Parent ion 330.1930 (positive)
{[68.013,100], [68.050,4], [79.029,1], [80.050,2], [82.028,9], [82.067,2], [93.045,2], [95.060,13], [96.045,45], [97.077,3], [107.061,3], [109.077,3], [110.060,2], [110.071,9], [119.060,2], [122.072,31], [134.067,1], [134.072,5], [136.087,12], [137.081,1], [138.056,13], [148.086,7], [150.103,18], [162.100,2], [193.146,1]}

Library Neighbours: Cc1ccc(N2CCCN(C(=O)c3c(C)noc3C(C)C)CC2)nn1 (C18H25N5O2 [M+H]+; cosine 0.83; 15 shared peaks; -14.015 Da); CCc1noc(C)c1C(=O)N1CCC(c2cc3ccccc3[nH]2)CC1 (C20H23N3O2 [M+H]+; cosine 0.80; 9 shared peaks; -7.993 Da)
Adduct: [M+H]+
Neutral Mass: 329.1852
Candidate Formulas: C17H23N5O2 (+1.7 ppm), C11H25F2N5O4 (-5.3 ppm), C14H29F2NO3S (+6.4 ppm), C11H28ClN5O4 (+8.3 ppm), C17H28FNO2S (+9.9 ppm); 26 CHNOPSFCl formulas within 10 ppm
Formula: C17H23N5O2
Fragments: 122.072 C6H8N3+; 96.045 C5H6NO+; 68.013 C3H2NO+
Groups: amide
Smiles: CCc1noc(C)c1C(=O)N1CCCN(c2ccc(C)nn2)CC1
Instrument: Bruker timsTOF Pro 2
Collision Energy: 60 eV
Ccs: 172.7
